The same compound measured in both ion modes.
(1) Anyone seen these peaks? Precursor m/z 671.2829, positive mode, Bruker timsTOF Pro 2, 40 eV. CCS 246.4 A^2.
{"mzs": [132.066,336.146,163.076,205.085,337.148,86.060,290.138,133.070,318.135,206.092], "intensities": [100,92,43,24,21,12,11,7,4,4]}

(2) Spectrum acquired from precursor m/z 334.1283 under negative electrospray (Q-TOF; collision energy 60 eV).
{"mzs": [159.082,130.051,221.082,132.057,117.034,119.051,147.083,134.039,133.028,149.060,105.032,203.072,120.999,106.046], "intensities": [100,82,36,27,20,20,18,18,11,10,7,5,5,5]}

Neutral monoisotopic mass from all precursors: 335.1378 from 671.2829 as [2M+H]+, 335.1356 from 334.1283 as [M-H]-.
Write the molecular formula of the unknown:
C17H21NO6
Main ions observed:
from the [2M+H]+ precursor, 336.146 C17H22NO6+, 205.085 C12H13O3+, 163.076 C10H11O2+, 132.066 C5H10NO3+, 86.060 C4H8NO+
Proposed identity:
4-[3-(3,4-dihydro-2H-1,5-benzodioxepin-7-yl)propanoyl]morpholine-3-carboxylic acid
Molecular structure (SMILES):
O=C(O)C1COCCN1C(=O)CCc1ccc2c(c1)OCCCO2
